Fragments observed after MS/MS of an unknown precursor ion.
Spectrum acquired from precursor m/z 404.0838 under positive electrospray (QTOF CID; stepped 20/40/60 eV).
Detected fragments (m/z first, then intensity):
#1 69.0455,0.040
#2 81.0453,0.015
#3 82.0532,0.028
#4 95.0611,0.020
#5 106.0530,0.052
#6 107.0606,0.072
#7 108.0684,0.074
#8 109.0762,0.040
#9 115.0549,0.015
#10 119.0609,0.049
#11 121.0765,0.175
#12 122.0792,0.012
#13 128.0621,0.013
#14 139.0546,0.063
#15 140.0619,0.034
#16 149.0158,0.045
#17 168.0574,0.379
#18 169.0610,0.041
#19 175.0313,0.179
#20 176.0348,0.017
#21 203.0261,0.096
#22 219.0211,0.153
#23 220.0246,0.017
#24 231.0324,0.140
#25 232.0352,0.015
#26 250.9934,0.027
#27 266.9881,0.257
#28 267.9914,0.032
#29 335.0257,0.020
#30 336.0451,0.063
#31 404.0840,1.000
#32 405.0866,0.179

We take [M+H]+, so the intact neutral weighs 404.0838 - 1.0073 = 403.0765 Da.
Mass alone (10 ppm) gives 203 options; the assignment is C19H18ClN3O3S, error +1.9 ppm, RDBE 12.
Subformula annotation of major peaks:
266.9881 C12H8ClO3S+, loss of C7H11N3
203.0261 C12H8ClO+, loss of C7H11N3O2S
175.0313 C11H8Cl+, loss of C8H11N3O3S
121.0765 C7H9N2+, loss of C12H10ClNO3S
108.0684 C6H8N2+, loss of C13H11ClNO3S
Substructure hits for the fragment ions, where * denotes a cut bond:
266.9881 *S(=O)(=O)c1ccc(Oc2ccccc2Cl)cc1
203.0261 *c1ccc(Oc2ccccc2Cl)cc1
121.0765 *CCCC(*)c1ncc[nH]1
108.0684 *CCC(*)c1ncc[nH]1
We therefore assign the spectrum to O=S(=O)(c1ccc(Oc2ccccc2Cl)cc1)N1CCCC1c1ncc[nH]1, a compound of formula C19H18ClN3O3S.
